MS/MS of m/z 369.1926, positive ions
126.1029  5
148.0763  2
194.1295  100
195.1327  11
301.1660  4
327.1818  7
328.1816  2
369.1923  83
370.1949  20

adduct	[M+H]+
neutral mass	368.1848
formula	C20H24N4O3
fragments	327.1818 C18H23N4O2+, 301.1660 C16H21N4O2+, 194.1295 C10H16N3O+, 126.1029 C6H12N3+
neutral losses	C2H2O (ketene) to 327.1818
smiles	CC(=O)Nc1ccc(CC(=O)N2CCCC(c3noc(C4CC4)n3)C2)cc1
name	N-(4-{2-[3-(5-cyclopropyl-1,2,4-oxadiazol-3-yl)piperidin-1-yl]-2-oxoethyl}phenyl)acetamide
instrument	Bruker timsTOF Pro 2
collision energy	20 eV
ccs	182.3
